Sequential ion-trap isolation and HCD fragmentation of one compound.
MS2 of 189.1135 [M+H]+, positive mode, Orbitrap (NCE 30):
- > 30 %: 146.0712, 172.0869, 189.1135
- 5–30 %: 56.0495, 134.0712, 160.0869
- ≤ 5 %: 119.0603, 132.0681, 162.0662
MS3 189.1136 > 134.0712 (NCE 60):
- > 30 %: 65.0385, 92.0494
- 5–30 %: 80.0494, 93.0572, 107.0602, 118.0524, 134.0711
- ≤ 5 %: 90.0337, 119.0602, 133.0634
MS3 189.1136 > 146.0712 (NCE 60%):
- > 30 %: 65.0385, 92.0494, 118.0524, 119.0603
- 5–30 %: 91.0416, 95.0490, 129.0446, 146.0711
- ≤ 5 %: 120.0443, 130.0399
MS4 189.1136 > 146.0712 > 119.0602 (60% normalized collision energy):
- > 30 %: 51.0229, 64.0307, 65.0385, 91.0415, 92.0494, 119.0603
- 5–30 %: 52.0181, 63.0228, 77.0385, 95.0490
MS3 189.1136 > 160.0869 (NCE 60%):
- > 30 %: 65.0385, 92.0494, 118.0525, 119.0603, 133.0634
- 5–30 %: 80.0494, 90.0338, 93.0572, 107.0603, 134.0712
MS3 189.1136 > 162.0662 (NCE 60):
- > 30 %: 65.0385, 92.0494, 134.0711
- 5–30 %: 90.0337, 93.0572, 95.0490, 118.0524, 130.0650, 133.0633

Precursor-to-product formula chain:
C10H13N4+ -(C3H5N)-> C7H8N3+
C10H13N4+ -(C2H5N)-> C8H8N3+ -(CHN)-> C7H7N2+
C10H13N4+ -(CH3N)-> C9H10N3+
Elemental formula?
C10H12N4
Structure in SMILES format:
NC1CN(c2nc3ccccc3[nH]2)C1
